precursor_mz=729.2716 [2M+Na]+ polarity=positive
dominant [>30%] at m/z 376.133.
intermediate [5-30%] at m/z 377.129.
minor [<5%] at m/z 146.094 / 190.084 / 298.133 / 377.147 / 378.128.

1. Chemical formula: C16H23N3O4S
2. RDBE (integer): 7
3. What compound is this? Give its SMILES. CN(C)c1ccc(S(=O)(=O)N2C(C(=O)O)CC3CCCCC32)cn1
4. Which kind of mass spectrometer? Bruker timsTOF Pro 2
5. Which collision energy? 60 eV
6. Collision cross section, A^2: 277.1
